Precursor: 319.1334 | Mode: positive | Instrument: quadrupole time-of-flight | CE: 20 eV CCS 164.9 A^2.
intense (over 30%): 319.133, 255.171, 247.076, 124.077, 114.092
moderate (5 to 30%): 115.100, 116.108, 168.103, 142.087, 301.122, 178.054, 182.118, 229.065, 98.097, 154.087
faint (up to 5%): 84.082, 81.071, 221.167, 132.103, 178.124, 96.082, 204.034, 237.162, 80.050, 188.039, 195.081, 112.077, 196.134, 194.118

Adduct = [M+H]+
Fragments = 301.122 C13H21N2O4S+; 247.076 C9H15N2O4S+; 178.054 C6H12NO3S+; 142.087 C7H12NO2+; 124.077 C7H10NO+; 116.108 C6H14NO+; 115.100 C6H13NO+; 114.092 C6H12NO+
Formula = C13H22N2O5S
Rdbe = 4
Groups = carboxylic acid, sulfonamide, morpholine, pyrrolidine
Smiles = CC1(C)CN(S(=O)(=O)N2C3CCC2C(C(=O)O)C3)CCO1
